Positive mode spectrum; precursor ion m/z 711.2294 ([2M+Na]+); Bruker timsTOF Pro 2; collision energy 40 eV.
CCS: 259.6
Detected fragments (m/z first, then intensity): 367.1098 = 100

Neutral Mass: 344.1195
Formula: C18H20N2O3S
